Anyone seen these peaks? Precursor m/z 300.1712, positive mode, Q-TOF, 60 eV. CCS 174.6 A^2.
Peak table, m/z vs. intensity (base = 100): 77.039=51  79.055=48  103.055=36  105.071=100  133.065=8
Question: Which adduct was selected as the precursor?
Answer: [M+H]+
Question: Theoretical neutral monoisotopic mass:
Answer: 299.1634
Question: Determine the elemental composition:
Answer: C17H21N3O2
Question: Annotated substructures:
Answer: amide; benzene ring; piperidine
Question: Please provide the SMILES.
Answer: Cc1ccc(C)c(C(=O)N2CCC(c3nc(C)no3)CC2)c1
